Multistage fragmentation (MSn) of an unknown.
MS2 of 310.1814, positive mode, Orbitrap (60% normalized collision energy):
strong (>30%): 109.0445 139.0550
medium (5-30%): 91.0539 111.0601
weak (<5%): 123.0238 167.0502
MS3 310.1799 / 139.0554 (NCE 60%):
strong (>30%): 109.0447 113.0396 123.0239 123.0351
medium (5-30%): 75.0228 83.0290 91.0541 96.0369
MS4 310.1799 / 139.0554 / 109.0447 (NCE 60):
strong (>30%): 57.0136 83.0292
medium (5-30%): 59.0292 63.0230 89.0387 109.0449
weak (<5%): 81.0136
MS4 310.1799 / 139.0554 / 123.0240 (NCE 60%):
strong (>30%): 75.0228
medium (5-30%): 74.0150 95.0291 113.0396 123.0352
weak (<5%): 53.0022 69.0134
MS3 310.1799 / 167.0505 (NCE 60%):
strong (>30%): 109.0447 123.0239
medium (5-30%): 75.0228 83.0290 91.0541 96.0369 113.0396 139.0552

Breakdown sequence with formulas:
C17H25FNO3+, minus C9H17NO2 gives C8H8FO+, minus CH2O gives C7H6F+
C17H25FNO3+, minus C9H17NO2 gives C8H8FO+, minus CH4 gives C7H4FO+
C17H25FNO3+, minus C8H17NO gives C9H8FO2+
ADDUCT: [M+H]+
FORMULA: C17H24FNO3
SMILES: C(CN(C)C(C(=O)OC)c1ccc(F)cc1)C1CCOCC1
